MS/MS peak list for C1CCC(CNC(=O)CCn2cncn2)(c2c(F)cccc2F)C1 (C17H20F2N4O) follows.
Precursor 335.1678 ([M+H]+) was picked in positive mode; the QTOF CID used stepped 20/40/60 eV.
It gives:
**big peaks** 335.1684 [C17H21F2N4O+] 266.1358 [C15H18F2NO+] 127.0358 [C7H5F2+]
**mid-size peaks** 153.0518 [C9H7F2+] 141.0514 [C8H7F2+] 72.0445 [C3H6NO+]
**small peaks** 195.0986 [C12H13F2+] 133.0453 [C9H6F+] 124.0510 [C5H6N3O+]
CCS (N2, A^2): 176.3
